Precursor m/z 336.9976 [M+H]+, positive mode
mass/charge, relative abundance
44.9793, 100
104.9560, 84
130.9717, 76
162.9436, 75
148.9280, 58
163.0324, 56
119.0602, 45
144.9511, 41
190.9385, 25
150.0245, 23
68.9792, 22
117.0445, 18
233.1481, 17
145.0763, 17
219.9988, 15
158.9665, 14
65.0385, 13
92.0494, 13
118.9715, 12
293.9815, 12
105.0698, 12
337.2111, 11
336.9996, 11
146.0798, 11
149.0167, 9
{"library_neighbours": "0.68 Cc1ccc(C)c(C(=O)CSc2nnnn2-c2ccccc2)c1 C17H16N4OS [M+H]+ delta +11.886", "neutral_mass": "335.9906", "formula": "C13H9ClN4OS2", "fragments": "162.9436 C5H4ClS2+, 130.9717 C5H4ClS+, 44.9793 CHS+", "smiles": "n1nnn(-c2ccccc2)c1SCC(=O)c1ccc(Cl)s1", "instrument": "Orbitrap ID-X, MSn scans merged into one pseudo-MS2", "collision_energy": "NCE 20/30/40/60 merged"}
